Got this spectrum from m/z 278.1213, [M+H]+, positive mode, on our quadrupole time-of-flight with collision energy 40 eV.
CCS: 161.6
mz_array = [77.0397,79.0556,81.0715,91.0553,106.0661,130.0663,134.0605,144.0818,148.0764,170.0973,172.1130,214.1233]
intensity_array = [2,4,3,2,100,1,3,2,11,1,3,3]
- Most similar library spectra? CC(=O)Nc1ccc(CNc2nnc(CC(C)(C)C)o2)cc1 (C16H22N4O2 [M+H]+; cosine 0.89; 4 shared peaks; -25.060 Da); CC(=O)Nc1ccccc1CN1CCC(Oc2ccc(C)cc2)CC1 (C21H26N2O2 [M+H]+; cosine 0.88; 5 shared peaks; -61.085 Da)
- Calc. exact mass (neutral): 277.1136
- Candidate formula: C15H19NO2S
- What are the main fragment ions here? 148.0764 C9H10NO+, 106.0661 C7H8N+, 79.0556 C6H7+
- Canonical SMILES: CS(=O)Cc1ccccc1NC(=O)CC1C=CCC1
- Record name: 2-(cyclopent-2-en-1-yl)-N-[2-(methanesulfinylmethyl)phenyl]acetamide
